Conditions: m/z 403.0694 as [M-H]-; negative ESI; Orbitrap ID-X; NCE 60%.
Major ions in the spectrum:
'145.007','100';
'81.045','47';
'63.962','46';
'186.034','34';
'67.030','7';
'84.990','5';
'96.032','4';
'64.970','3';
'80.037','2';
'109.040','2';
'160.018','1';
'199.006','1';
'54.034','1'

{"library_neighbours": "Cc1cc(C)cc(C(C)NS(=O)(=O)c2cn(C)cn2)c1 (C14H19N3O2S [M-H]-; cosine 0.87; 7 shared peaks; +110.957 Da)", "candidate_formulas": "C15H15F3N4O4S (+0.2 ppm), C13H17F5N4OS2 (+0.7 ppm), C10H22Cl2F3N4O3P (+2.0 ppm), C12H13F5N4O6 (+2.8 ppm); 123 CHNOPSFCl formulas within 5 ppm", "formula": "C15H15F3N4O4S", "smiles": "Cn1cnc(S(=O)(=O)NC2CCN(c3cccc(OC(F)(F)F)c3)C2=O)c1"}
